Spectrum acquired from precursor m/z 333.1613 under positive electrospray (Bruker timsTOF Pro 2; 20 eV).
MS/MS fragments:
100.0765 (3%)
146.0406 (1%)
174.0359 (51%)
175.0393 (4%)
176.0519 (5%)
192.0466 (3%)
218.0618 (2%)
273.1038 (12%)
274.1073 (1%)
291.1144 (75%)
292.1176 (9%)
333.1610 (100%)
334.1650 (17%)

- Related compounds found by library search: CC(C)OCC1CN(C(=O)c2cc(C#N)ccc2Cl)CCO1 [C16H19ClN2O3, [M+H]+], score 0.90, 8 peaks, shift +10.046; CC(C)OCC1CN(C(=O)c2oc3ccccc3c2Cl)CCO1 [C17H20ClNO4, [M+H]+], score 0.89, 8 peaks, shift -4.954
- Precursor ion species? [M+H]+
- So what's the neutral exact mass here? 332.1536
- Possible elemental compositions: C18H21FN2O3 (+1.2 ppm), C11H18F2N8O2 (+5.9 ppm), C10H26ClFN6OS (-6.4 ppm), C26H20 (-7.5 ppm), C11H24N8S2 (-7.6 ppm); 51 CHNOPSFCl formulas within 10 ppm
- Candidate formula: C18H21FN2O3
- Determine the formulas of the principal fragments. 291.1144 C15H16FN2O3+, 273.1038 C15H14FN2O2+, 174.0359 C10H5FNO+
- Determine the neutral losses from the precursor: C3H6 (propene) to 291.1144
- Do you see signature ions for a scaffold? 100.0765 = methylene-morpholinium
- Write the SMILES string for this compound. CC(C)OCC1CN(C(=O)c2cnc3ccc(F)cc3c2)CCO1
